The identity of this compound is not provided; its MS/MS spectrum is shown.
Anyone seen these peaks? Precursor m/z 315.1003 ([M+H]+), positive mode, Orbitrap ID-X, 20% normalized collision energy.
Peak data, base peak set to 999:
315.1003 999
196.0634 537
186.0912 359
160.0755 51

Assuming [M+H]+, subtracting the adduct gives 315.1003 - 1.0073 = 314.0930 Da for the neutral.
31 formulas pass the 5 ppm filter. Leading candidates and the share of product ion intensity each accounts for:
C15H15N4O2P -0.8 ppm, 100%
C14H11FN6O2 +0.9 ppm, 100%
C16H15ClN4O -1.3 ppm, 100%
Fragment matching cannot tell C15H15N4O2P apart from C16H15ClN4O; the correct formula is C16H15ClN4O (-1.3 ppm, RDBE 11).
Interpretation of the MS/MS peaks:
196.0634 C9H11ClN3+, loss of C7H5NO
186.0912 C12H12NO+, loss of C4H4ClN3
160.0755 C10H10NO+, loss of C6H6ClN3
Structural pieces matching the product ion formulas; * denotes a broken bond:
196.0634 *C1CCCN(c2ncc(Cl)cn2)C1
186.0912 *CCCC(C*)c1nc2ccccc2o1
Everything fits Clc1cnc(N2CCCC(c3nc4ccccc4o3)C2)nc1, a C16H15ClN4O molecule.
